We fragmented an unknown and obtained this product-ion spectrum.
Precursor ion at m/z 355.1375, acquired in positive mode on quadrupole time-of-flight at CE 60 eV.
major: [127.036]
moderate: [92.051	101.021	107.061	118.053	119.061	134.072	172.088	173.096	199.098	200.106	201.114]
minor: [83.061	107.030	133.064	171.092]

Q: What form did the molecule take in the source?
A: [M+H]+
Q: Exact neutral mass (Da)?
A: 354.1292
Q: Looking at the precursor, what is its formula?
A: C19H17F2N4O+
Q: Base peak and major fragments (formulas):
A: 199.098 C11H11N4+; 127.036 C7H5F2+
Q: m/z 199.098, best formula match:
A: C11H11N4+
Q: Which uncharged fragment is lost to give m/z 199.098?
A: C8H6F2O
Q: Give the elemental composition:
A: C19H16F2N4O
Q: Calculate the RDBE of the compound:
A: 13
Q: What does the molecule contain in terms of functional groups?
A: amide; benzene ring; aryl fluoride
Q: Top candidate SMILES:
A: O=C(Cc1ccc(F)cc1F)Nc1cccc(-c2nc(C3CC3)n[nH]2)c1
